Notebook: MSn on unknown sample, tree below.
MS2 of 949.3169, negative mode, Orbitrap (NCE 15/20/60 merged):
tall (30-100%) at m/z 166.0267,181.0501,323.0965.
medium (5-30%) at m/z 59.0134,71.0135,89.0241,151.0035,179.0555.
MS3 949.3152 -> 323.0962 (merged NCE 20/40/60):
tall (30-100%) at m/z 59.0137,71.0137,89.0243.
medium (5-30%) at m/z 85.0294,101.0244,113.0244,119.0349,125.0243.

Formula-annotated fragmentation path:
C41H57O25- -(C29H38O15)-> C12H19O10-
1. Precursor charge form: [M+HCOO]-
2. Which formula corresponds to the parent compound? C40H56O23
3. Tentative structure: COc1cc(C2OCC3C(c4cc(OC)c(OC5OC(COC6OC(CO)C(O)C(O)C6O)C(O)C(O)C5O)c(OC)c4)OCC23)cc(OC)c1OC1OC(CO)C(O)C(O)C1O
